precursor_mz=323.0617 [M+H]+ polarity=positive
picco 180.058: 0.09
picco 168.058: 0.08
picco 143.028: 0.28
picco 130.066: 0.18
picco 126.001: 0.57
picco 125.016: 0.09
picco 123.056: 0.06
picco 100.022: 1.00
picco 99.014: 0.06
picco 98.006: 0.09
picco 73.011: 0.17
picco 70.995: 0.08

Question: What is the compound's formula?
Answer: C15H15ClN2O2S
Question: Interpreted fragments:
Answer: 180.058 C10H11ClN+; 168.058 C9H11ClN+; 143.028 C5H7N2OS+; 130.066 C9H8N+; 126.001 C5H4NOS+; 125.016 C7H6Cl+; 100.022 C4H6NS+; 98.006 C4H4NS+
Question: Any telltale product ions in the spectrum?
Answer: 125.016 = chlorobenzyl
Question: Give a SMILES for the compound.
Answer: Cc1ncsc1C(=O)NC1CCOC1c1ccc(Cl)cc1
Question: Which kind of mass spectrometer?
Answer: Bruker timsTOF Pro 2
Question: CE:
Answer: 40 eV
Question: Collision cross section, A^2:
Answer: 178.9
